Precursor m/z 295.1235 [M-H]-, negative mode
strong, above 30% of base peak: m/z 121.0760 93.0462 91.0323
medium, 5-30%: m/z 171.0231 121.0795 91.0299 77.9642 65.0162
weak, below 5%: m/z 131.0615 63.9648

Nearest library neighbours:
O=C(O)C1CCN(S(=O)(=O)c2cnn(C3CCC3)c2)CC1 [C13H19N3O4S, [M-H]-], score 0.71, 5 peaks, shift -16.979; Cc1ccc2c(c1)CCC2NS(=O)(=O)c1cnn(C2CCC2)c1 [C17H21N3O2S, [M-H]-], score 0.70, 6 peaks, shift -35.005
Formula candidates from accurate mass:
C13H20N4O2S (+0.3 ppm), C14H26Cl2O2 (-0.7 ppm), C18H17FN2O (-5.8 ppm), C13H17FN4O3 (+7.8 ppm); 28 CHNOPSFCl formulas within 10 ppm
Proposed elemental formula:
C13H20N4O2S
Annotate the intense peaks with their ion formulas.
171.0231 C6H7N2O2S-; 121.0760 C7H9N2-; 93.0462 C5H5N2-; 91.0299 C5H3N2-; 77.9642 NO2S-
Assigned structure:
NC1CC12CC(NS(=O)(=O)c1cnn(C3CCC3)c1)C2
Instrument:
Bruker timsTOF Pro 2
CE:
60 eV
Collision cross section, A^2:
177.1
